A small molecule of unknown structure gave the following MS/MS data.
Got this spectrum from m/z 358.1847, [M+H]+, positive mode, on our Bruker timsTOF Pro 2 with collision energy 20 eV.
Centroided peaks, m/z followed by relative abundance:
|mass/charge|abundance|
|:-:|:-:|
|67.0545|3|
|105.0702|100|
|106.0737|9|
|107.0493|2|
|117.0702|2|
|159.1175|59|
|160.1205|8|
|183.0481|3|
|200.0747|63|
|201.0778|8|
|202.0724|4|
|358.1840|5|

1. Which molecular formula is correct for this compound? C21H27NO2S
2. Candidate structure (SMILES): CCS(=O)(=O)c1ccc(CNC(Cc2ccccc2C)C2CC2)cc1
